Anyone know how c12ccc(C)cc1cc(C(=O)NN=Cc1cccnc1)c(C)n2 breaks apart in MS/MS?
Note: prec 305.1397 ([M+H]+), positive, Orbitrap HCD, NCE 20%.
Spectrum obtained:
{158.0960, 4}, {184.0753, 12}, {199.0861, 5}, {201.1017, 5}, {305.1395, 100}
